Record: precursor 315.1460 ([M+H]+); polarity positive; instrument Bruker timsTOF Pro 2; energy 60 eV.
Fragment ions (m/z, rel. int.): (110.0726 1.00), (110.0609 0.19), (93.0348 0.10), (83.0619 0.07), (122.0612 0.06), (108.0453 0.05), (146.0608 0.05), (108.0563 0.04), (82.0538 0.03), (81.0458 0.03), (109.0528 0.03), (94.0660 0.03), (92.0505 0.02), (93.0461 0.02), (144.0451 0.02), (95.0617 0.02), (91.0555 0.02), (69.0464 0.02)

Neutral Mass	314.1379
Precursor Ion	C16H19N4O3+
Fragments	110.0726 C5H8N3+, 110.0609 C6H8NO+, 93.0348 C6H5O+
Formula	C16H18N4O3
Rdbe	10
Groups	amide, lactam, phenol, benzene ring, pyrazole
Smiles	Cn1cc(N2CC(C(=O)Nc3cccc(O)c3)CCC2=O)cn1
Name	N-(3-hydroxyphenyl)-1-(1-methyl-1H-pyrazol-4-yl)-6-oxopiperidine-3-carboxamide
